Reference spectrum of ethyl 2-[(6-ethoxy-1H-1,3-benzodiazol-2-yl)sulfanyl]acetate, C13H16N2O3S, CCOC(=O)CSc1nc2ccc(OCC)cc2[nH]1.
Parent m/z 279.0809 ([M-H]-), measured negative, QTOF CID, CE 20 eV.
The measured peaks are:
peaks = {233.0391: (100, "C11H9N2O2S-"), 204.0000: (53, "C9H4N2O2S-"), 162.9974: (11, "C7H3N2OS-"), 205.0445: (6, "C10H9N2OS-"), 176.0046: (4, "C8H4N2OS-"), 279.0807: (3, "C13H15N2O3S-"), 250.0418: (2, "C11H10N2O3S-")}
